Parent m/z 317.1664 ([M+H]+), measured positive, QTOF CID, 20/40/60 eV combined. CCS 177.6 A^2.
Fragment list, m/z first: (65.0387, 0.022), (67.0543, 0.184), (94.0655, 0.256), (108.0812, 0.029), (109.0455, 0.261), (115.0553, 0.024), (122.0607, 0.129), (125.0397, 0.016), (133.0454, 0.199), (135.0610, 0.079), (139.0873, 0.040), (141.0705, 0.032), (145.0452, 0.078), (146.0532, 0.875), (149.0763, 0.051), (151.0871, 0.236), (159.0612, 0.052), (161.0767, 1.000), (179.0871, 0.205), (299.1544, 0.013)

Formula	C18H21FN2O2
Groups	amide; nitrile; benzene ring; aryl fluoride
Smiles	N#CC1(C(=O)NCC2CCOC2c2ccc(F)cc2)CCCC1
